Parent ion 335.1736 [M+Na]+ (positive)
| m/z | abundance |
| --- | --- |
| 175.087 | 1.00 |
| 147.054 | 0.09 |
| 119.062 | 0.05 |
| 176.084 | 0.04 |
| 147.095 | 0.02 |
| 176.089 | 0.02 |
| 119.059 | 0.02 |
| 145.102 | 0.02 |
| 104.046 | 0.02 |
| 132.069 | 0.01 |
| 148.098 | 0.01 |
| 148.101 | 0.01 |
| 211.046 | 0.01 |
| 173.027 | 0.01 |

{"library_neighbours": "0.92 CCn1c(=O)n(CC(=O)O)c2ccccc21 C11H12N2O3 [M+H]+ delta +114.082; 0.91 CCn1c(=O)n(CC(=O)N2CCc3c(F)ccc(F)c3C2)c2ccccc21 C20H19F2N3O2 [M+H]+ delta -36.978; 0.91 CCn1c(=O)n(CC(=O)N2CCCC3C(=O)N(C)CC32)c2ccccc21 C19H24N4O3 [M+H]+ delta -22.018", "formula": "C19H24N2O2", "fragments": "176.084 C11H12O2+; 175.087 C10H11N2O+; 119.062 C7H7N2+", "smiles": "COc1ccc(C)cc1CCNC(=O)c1ccc(N(C)C)cc1", "instrument": "Bruker timsTOF Pro 2", "collision_energy": "40 eV", "ccs": "249.8"}
